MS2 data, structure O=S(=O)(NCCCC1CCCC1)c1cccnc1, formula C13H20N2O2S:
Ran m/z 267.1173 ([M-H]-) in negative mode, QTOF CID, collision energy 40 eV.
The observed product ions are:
LARGE (30-100%):
141.997 [C5H4NO2S-] 93.047 78.035 [C5H4N-]
MEDIUM (5-30%):
267.118 [C13H19N2O2S-] 201.139 157.008 [C5H5N2O2S-] 64.971 [HO2S-] 63.963 [O2S-]
Ion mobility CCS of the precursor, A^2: 166.1
